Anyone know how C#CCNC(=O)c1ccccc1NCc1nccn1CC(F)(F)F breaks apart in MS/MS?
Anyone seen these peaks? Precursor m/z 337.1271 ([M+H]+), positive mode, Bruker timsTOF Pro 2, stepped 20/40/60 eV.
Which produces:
S (> 30 %): [132.0448 [C8H6NO+] 163.0485 [C6H6F3N2+] 282.0855 [C13H11F3N3O+]]
M (5–30 %): [77.0387 [C6H5+] 151.0484 [C5H6F3N2+] 187.0873 [C11H11N2O+] 337.1274 [C16H16F3N4O+]]
W (≤ 5 %): [104.0495 [C7H6N+] 105.0338 [C7H5O+] 131.0419 [C5H5F2N2+] 254.0898 [C12H11F3N3+] 256.1058 [C12H13F3N3+]]
